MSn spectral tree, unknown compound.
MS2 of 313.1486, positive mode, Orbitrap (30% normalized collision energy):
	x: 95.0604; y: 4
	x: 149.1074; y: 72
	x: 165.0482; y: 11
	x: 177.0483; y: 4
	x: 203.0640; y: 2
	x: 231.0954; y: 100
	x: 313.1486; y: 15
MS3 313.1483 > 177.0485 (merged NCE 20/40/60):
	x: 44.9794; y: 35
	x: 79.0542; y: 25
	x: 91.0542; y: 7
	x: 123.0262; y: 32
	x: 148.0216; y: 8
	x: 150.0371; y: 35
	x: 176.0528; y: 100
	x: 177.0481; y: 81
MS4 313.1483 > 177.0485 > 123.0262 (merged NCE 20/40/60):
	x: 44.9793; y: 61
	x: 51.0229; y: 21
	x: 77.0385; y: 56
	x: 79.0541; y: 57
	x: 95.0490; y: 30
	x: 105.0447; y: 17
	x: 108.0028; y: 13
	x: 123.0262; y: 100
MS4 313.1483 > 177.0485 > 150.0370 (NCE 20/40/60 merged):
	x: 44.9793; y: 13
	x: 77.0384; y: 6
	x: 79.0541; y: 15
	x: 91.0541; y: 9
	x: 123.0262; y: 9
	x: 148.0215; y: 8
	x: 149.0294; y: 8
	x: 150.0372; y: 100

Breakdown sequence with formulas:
C17H21N4S+ -(C8H12N2)-> C9H9N2S+ -(C2H2N2)-> C7H7S+
C17H21N4S+ -(C8H12N2)-> C9H9N2S+ -(CHN)-> C8H8NS+
Identify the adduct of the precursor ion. [M+H]+. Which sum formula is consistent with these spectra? C17H20N4S. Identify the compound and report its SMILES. Cc1cccc2sc(N3CCCCC3c3cnn(C)c3)nc12.
